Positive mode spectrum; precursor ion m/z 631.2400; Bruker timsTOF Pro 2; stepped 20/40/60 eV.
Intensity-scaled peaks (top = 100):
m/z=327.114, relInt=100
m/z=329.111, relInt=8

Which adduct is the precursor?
[2M+Na]+
Composition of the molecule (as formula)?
C16H20N2O2S
